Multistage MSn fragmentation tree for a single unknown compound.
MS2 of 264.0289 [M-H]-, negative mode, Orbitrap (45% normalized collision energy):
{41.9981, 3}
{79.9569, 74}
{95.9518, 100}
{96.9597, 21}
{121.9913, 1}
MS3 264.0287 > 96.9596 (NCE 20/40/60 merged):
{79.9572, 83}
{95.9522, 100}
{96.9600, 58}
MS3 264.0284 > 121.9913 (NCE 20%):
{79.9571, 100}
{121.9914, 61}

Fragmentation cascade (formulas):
C7H10N3O6S- -(C7H9N3O2)-> HO4S-
C7H10N3O6S- -(C5H6N2O3)-> C2H4NO3S-
Formula: C7H11N3O6S
Smiles: NC(=O)C1CCC2CN1C(=O)N2OS(=O)(=O)O
Name: Avibactam
